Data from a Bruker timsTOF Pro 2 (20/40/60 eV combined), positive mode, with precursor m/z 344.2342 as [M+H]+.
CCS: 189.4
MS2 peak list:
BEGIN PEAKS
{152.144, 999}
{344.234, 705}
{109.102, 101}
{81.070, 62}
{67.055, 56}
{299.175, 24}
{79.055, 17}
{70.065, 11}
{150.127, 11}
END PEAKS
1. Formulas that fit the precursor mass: C17H30FN3O3 (-0.6 ppm), C19H34ClNO2 (-2.6 ppm), C20H29N3O2 (+2.8 ppm), C17H33N3O2S (-7.1 ppm); 20 CHNOPSFCl formulas within 10 ppm
2. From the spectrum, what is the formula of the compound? C20H29N3O2
3. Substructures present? amide; tertiary amine; benzene ring; pyrrolidine
4. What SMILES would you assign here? CN(C)C(=O)c1cccc(NC(=O)CN2CCC3(CCCCC3)C2)c1
